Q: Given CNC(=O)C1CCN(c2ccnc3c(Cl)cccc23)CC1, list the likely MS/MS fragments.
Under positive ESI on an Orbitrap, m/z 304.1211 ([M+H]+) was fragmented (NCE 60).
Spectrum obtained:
strong: 58.029,69.070,126.091,179.037,191.037
medium: 67.054,164.026,245.084
